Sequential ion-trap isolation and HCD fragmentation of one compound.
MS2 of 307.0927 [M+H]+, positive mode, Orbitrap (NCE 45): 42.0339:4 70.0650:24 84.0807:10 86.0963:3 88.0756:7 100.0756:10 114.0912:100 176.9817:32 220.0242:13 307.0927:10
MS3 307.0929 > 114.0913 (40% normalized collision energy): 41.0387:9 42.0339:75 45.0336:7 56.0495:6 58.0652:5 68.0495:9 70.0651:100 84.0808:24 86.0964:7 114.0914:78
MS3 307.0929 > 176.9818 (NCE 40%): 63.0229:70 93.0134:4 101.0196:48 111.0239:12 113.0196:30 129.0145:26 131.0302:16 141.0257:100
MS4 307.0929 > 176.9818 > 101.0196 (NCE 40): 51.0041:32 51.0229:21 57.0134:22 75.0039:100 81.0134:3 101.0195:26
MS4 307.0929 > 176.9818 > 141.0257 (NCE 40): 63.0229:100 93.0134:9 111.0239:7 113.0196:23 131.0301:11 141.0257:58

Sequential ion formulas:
C12H17F2N2O3S+ -(C6H5F2NO2S)-> C6H12NO+
C12H17F2N2O3S+ -(C6H14N2O)-> C6H3F2O2S+
Question: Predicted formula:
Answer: C12H16F2N2O3S
Question: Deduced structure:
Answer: O=S(=O)(NCCN1CCOCC1)c1c(F)cccc1F
